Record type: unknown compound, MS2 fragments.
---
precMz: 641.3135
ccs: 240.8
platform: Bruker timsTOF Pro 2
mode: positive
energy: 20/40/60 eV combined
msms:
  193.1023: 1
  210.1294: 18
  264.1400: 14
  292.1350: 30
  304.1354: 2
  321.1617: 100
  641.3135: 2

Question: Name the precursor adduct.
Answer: [2M+H]+
Question: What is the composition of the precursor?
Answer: C34H43F2N4O6+
Question: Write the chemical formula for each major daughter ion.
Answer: 264.1400 C15H19FNO2+, 210.1294 C12H17FNO+
Question: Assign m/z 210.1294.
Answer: C12H17FNO+
Question: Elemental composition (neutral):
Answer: C17H21FN2O3
Question: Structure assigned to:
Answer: 4-[4-(2-fluoro-3-methoxyphenyl)piperidine-1-carbonyl]pyrrolidin-2-one
Question: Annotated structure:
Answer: C1CC(c2cccc(OC)c2F)CCN1C(=O)C1CNC(=O)C1
